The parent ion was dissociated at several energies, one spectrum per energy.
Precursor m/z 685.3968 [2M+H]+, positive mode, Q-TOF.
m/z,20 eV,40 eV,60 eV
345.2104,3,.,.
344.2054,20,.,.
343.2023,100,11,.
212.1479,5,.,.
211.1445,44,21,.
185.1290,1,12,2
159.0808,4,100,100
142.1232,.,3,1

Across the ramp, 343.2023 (C20H27N2O3+) is the base peak at the low end and 159.0808 (C11H11O+) at the high end.
Main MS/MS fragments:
343.2023 C20H27N2O3+, 211.1445 C11H19N2O2+, 185.1290 C9H17N2O2+, 159.0808 C11H11O+
Formula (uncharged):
C20H26N2O3
Write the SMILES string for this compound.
Cc1c(C(C)NC(=O)NC2CCCC3OCCC23)oc2ccccc12
